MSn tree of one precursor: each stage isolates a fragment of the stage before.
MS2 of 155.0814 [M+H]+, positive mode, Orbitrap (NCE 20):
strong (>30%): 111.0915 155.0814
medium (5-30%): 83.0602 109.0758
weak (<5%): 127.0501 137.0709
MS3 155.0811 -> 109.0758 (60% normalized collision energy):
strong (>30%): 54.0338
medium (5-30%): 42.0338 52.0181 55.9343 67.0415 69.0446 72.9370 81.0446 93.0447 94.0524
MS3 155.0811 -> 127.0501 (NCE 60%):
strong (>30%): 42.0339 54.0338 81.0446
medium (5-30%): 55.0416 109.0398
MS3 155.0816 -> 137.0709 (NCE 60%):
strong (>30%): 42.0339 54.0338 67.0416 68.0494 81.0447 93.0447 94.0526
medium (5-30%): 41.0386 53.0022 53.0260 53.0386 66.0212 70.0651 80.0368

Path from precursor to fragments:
C7H11N2O2+ -(CH2O2)-> C6H9N2+
C7H11N2O2+ -(C2H4)-> C5H7N2O2+
C7H11N2O2+ -(H2O)-> C7H9N2O+
formula: C7H10N2O2
smiles: CCc1c(C(=O)O)cnn1C
